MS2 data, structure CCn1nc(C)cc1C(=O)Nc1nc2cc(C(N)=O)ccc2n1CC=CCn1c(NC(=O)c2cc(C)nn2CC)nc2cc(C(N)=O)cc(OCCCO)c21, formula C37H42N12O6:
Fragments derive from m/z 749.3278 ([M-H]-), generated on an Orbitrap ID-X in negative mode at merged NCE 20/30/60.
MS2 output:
311.1250; 100 / 201.0413; 91 C9H5N4O2- / 385.1614; 77 / 217.0362; 18 / 216.0285; 16 / 275.0780; 9 C12H11N4O4- / 437.1928; 9 / 311.0891; 8 / 158.0354; 6 C8H4N3O- / 363.1554; 6 / 241.0727; 5 C12H9N4O2- / 326.1131; 5
